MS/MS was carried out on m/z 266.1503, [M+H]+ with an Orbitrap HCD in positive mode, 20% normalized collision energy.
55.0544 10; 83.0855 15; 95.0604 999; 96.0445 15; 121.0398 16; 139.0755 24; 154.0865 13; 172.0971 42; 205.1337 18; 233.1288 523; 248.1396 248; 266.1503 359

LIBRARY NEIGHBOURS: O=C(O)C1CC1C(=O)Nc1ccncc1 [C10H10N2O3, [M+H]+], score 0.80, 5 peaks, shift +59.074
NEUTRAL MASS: 265.1426
CANDIDATE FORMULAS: C13H19N3O3 (+1.4 ppm), C11H21F2N3S (+2.3 ppm), C10H20FN3O4 (-2.9 ppm), C8H20ClN7O (+4.7 ppm), C11H24NO4P (-4.8 ppm)
FORMULA: C13H19N3O3
GROUPS: amide; pyridine
NAME: pyroxamide
SMILES: O=C(CCCCCCC(=O)Nc1cccnc1)NO
